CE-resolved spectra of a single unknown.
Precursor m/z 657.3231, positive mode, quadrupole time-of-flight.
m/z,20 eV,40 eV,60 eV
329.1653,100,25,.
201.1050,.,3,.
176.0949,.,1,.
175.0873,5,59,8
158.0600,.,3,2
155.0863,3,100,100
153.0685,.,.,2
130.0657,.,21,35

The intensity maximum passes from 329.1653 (C22H21N2O+) at low energy to 155.0863 (C12H11+) at high energy.
- Give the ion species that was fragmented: [2M+H]+
- What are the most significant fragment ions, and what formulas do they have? 329.1653 C22H21N2O+, 175.0873 C10H11N2O+, 155.0863 C12H11+, 130.0657 C9H8N+
- Which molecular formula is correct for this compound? C22H20N2O
- Compound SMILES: CC(NC(=O)Cc1c[nH]c2ccccc12)c1ccc2ccccc2c1
